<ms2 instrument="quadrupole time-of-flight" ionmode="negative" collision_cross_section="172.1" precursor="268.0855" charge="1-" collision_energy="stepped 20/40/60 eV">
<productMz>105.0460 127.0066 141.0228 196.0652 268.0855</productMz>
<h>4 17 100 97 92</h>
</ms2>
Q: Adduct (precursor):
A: [M-H]-
Q: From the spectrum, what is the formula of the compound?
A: C12H16ClN3O2
Q: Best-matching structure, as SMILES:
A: O=C(O)CCN1CCN(c2ccc(Cl)cn2)CC1
